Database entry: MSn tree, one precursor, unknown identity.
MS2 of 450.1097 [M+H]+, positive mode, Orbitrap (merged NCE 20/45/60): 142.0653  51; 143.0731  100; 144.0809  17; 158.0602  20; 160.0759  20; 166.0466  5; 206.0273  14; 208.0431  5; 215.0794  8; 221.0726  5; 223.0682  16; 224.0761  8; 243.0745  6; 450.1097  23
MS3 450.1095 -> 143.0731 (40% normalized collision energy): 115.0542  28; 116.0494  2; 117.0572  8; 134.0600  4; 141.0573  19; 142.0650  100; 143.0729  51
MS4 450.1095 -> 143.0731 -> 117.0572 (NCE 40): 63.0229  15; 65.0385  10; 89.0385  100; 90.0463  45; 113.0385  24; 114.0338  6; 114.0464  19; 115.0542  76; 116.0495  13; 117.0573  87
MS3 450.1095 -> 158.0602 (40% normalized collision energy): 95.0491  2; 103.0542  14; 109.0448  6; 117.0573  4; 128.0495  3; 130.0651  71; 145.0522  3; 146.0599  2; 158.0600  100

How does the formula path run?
C21H19F3N3O3S+ -(C11H10F3N2O3S)-> C10H9N+ -(C2H2)-> C8H7N+
C21H19F3N3O3S+ -(C11H11F3N2O2S)-> C10H8NO+
1. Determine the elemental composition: C21H18F3N3O3S
2. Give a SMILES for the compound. Cc1ccc2ncccc2c1S(=O)(=O)N1CCNC(=O)C1c1ccc(C(F)(F)F)cc1
